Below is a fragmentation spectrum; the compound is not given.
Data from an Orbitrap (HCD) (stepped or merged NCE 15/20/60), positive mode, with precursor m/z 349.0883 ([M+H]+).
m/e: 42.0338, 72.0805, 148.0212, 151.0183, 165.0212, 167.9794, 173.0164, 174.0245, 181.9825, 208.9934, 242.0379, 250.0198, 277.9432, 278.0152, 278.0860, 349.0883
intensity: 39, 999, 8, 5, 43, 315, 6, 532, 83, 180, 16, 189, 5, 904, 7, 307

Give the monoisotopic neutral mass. 348.0812
Q: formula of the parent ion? C16H18ClN4OS+
Annotate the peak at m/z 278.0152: C12H9ClN3OS+
What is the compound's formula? C16H17ClN4OS
Anyone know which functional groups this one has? phenol; tertiary amine; benzene ring; pyrrolidine; thiazole; aryl chloride
Canonical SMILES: Cc1nc2sc(C(c3ccccc3Cl)N3CCCC3)c(O)n2n1
